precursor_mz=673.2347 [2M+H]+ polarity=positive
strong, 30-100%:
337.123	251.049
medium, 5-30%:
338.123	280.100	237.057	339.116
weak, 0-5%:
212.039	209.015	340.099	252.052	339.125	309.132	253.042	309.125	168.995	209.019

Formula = C16H20N2O4S
Fragments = 280.100 C14H18NO3S+, 251.049 C11H11N2O3S+, 237.057 C12H13O3S+
Smiles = O=C1CN(C(=O)c2ccc(S(=O)(=O)C3CCCC3)cc2)CCN1
Instrument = Bruker timsTOF Pro 2
Collision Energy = stepped 20/40/60 eV
Ccs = 246.5
